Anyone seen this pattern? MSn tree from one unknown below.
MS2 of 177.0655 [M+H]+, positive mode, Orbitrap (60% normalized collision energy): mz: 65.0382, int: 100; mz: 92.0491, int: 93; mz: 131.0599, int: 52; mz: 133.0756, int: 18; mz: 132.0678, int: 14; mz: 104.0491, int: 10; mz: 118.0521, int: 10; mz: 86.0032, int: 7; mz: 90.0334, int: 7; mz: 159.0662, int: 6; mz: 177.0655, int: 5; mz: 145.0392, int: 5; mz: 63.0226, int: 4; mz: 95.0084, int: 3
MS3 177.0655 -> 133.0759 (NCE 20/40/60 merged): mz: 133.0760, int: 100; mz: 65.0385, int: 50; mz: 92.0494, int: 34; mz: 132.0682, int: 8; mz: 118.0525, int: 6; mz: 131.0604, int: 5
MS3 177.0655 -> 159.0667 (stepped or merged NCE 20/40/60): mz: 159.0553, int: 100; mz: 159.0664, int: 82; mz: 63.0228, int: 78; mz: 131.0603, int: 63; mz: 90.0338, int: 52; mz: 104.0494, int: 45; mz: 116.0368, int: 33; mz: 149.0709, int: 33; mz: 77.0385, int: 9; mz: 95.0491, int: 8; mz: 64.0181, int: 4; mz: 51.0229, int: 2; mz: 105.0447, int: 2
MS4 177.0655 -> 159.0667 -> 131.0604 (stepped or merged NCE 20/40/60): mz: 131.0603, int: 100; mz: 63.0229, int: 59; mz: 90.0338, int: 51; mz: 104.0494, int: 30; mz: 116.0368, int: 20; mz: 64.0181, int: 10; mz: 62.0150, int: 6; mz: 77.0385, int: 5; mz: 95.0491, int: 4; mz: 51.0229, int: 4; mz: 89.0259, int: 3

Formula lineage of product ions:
C9H9N2O2+ -(CO2)-> C8H9N2+
- Which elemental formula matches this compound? C9H8N2O2
- Structure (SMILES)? Cn1cnc2cc(C(=O)O)ccc21
